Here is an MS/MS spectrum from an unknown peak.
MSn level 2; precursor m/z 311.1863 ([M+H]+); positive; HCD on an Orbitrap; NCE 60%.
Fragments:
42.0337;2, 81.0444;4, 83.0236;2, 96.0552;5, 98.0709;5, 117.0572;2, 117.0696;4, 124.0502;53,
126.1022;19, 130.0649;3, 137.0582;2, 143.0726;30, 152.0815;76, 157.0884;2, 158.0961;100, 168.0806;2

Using [M+H]+, the arithmetic 311.1863 - 1.0073 gives 310.1790 Da for M.
12 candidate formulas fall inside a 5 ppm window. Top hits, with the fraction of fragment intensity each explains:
C8H20F2N10O +0.2 ppm, 57%
C18H22N4O -1.1 ppm, 100%
C11H19FN10 +3.9 ppm, 57%
C15H23FN4O2 -4.8 ppm, 99%
Equal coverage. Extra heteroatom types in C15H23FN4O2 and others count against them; C18H22N4O stands (-1.1 ppm, RDBE 10).
Fragment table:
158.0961 C11H12N+, loss of C7H11N3O
152.0815 C7H10N3O+, loss of C11H13N
143.0726 C10H9N+, loss of C8H14N3O
126.1022 C6H12N3+, loss of C12H11NO
124.0502 C5H6N3O+, loss of C13H17N
98.0709 C4H8N3+, loss of C14H15NO
96.0552 C4H6N3+, loss of C14H17NO
The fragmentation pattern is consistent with CCc1cc(NC(=O)C(C)c2cn(C)c3ccccc23)n(C)n1, formula C18H22N4O.
